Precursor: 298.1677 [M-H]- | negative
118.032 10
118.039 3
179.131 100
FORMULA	C16H21N5O
PRECURSOR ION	C16H20N5O-
RDBE	9
GROUPS	amide, tertiary amine, pyridine, piperazine, imidazole
SMILES	CCN1CCN(C(=O)Cc2ccncc2)CC1c1ncc[nH]1
INSTRUMENT	Bruker timsTOF Pro 2
COLLISION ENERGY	20 eV
CCS	171.8
